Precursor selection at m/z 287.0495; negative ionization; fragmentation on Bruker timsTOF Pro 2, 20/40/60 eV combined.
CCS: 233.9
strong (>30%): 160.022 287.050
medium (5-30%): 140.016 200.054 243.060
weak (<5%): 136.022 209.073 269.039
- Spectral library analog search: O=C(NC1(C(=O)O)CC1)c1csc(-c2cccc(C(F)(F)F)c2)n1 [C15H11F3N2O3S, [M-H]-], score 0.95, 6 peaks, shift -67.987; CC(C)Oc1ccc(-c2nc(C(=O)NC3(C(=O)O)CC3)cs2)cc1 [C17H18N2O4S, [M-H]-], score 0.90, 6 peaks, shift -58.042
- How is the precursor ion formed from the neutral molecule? [M-H]-
- Exact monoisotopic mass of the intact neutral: 288.0569
- Which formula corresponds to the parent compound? C14H12N2O3S
- Formula, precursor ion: C14H11N2O3S-
- Write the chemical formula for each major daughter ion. 243.060 C13H11N2OS-; 160.022 C9H6NS-
- Sum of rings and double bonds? 10
- Translate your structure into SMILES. O=C(NC1(C(=O)O)CC1)c1csc(-c2ccccc2)n1
